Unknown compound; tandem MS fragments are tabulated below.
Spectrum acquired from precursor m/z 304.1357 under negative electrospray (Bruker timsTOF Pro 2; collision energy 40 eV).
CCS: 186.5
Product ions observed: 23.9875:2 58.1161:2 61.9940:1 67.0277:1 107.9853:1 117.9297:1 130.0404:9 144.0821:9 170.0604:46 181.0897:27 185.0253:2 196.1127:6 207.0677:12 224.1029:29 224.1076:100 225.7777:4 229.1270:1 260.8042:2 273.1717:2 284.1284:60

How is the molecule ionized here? [M-H]-. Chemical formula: C17H20FNO3. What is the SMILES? CCc1ccc2occ(C(=O)NC3(CF)CCOCC3)c2c1.
